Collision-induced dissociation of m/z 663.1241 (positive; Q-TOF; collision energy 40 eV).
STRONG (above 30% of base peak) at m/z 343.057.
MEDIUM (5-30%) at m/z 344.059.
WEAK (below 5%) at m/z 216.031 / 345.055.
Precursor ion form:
[2M+Na]+
From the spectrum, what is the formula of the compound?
C14H13ClN4O3
Equivalents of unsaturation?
10
